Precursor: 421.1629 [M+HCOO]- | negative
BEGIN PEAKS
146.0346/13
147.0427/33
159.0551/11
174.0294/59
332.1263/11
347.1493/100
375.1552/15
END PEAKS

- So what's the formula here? C20H20N6O2
- Rings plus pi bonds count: 14
- Substructures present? amide, methoxy, benzene ring, indole
- Assigned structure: COc1ccc(NC(=O)CCCc2c[nH]c3ccccc23)cc1-n1cnnn1
- MS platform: Orbitrap ID-X, MSn scans merged into one pseudo-MS2
- Collision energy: stepped or merged NCE 15/20/40/60
